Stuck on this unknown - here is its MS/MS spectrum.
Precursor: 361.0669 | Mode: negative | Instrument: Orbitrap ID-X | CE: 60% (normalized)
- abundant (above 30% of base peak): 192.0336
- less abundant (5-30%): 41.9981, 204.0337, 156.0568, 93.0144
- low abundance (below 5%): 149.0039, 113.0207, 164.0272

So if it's [M-H]-, the molecule itself is 361.0669 + 1.0073 = 362.0742 Da.
Taking C17H13ClF2N4O from the 68 candidates at 5 ppm (-1.2 ppm error, RDBE 12).
Formulas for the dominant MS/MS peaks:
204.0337 C10H7ClN3-, loss of C7H5F2NO
192.0336 C9H7ClN3-, loss of C8H5F2NO
156.0568 C9H6N3-, loss of C8H6ClF2NO
113.0207 C6H3F2-, loss of C11H9ClN4O
93.0144 C6H2F-, loss of C11H10ClFN4O
41.9981 CNO-, loss of C16H12ClF2N3; cyanate
Fragments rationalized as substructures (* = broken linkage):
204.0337 *CCc1nc(-c2ccc(Cl)cc2)n[nH]1
192.0336 *Cc1nc(-c2ccc(Cl)cc2)n[nH]1
156.0568 *Cc1nc(-c2ccc(*)cc2)n[nH]1
113.0207 *c1cc(F)cc(F)c1
Note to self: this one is O=C(NCCc1nc(-c2ccc(Cl)cc2)n[nH]1)c1cc(F)cc(F)c1, C17H13ClF2N4O.
